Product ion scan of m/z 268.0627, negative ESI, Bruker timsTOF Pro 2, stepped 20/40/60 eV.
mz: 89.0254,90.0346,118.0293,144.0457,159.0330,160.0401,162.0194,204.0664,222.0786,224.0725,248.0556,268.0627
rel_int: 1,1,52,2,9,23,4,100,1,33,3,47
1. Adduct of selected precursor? [M-H]-
2. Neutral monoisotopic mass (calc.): 269.0700
3. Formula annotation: C12H12FNO5
4. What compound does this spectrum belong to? 4-(1,4-dioxane-2-amido)-3-fluorobenzoic acid
5. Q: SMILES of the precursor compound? C1COCC(C(=O)Nc2ccc(C(=O)O)cc2F)O1
